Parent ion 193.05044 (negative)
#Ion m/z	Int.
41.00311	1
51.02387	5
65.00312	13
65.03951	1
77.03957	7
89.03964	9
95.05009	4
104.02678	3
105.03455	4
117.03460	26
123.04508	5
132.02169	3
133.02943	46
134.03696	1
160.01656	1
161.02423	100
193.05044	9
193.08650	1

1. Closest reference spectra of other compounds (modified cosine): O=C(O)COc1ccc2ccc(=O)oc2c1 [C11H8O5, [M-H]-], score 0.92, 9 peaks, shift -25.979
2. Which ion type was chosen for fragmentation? [M-H]-
3. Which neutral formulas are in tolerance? C8H12F2OS (+0.1 ppm), C10H10O4 (-1.0 ppm), C5H11ClN4O2 (+3.4 ppm)
4. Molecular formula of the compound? C10H10O4
5. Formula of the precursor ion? C10H9O4-
6. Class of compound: Phenylpropanoids and polyketides / Cinnamic acids and derivatives
7. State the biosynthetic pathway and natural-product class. Shikimates and Phenylpropanoids; Phenylpropanoids (C6-C3); Cinnamic acids and derivatives
8. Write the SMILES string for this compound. COC(=O)C=Cc1cc(O)ccc1O
9. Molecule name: Methyl 2,5-dihydroxycinnamate
10. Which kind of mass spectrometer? Orbitrap ID-X, MSn scans merged into one pseudo-MS2
11. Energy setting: NCE 20/30/40/60 merged
